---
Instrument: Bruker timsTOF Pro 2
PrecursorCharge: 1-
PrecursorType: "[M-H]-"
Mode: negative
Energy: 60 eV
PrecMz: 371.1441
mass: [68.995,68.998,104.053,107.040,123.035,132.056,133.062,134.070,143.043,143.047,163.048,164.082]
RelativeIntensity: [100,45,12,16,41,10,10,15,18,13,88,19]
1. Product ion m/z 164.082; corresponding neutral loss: C7H8F3N3O
2. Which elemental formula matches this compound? C15H19F3N6O2
3. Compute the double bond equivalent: 8
4. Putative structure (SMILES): c1c(C(=O)NC2CCc3nc(COC)nn3C2)c(C)nn1CC(F)(F)F
